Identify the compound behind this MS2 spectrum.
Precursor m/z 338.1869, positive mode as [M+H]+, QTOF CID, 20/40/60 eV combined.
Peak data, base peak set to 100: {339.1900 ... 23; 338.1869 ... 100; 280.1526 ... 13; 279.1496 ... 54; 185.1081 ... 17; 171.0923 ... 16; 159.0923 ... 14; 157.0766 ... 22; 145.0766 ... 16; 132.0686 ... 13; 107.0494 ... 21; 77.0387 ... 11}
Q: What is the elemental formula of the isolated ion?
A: C20H24N3O2+
Q: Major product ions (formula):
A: 279.1496 C18H19N2O+, 185.1081 C12H13N2+, 171.0923 C11H11N2+, 159.0923 C10H11N2+, 157.0766 C10H9N2+, 145.0766 C9H9N2+, 132.0686 C8H8N2+, 107.0494 C7H7O+
Q: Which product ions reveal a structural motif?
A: 77.0387 = phenyl
Q: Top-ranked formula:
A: C20H23N3O2
Q: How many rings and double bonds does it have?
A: 11
Q: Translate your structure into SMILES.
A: CC(=O)NCCc1nc2ccccc2n1CCCOc1ccccc1
